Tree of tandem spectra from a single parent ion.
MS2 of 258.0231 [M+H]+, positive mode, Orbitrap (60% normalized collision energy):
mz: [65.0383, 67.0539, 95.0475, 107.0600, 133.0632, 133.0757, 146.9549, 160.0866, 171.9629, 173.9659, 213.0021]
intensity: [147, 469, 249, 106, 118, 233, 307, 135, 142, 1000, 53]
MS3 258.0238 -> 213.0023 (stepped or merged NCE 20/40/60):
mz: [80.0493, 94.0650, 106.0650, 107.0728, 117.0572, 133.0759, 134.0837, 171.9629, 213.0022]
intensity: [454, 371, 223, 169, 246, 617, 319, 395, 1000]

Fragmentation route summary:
C9H13BrN3O+ -(CH3NO)-> C8H10BrN2+
{"formula": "C9H12BrN3O", "smiles": "OC1(CNc2ncncc2Br)CCC1"}
